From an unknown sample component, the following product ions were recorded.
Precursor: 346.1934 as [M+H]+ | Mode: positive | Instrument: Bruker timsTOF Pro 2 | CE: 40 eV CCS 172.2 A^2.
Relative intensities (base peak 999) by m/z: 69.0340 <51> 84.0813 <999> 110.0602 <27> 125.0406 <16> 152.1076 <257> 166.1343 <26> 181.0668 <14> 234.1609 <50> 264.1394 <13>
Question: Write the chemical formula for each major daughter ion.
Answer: 84.0813 C5H10N+, 69.0340 C4H5O+
Question: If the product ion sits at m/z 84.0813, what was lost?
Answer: C14H15FN2O2
Question: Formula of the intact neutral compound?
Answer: C19H24FN3O2
Question: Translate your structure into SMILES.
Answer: Cc1cnn(C2CCCN(C(=O)CCCOc3cccc(F)c3)C2)c1
